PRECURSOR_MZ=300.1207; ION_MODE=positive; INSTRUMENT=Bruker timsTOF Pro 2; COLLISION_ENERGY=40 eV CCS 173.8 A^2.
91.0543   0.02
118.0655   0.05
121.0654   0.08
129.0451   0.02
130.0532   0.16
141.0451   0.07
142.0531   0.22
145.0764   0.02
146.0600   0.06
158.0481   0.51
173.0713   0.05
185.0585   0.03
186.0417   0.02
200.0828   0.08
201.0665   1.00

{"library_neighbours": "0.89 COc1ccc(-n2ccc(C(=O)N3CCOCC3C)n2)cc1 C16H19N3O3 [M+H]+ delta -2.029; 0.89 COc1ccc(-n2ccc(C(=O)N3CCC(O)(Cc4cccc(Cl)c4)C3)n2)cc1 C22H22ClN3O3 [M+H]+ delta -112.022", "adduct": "[M+H]+", "neutral_mass": "299.1131", "candidate_formulas": "C15H16F3NO2 (+0.4 ppm), C13H13N7O2 (+1.2 ppm), C12H26ClNOS2 (-3.4 ppm), C15H22ClNOS (+7.9 ppm), C14H22NO2PS (+8.5 ppm); 33 CHNOPSFCl formulas within 10 ppm", "formula": "C13H13N7O2", "rdbe": "11", "smiles": "c1(-n2ccc(C(=O)NCc3nnn[nH]3)n2)ccc(OC)cc1"}
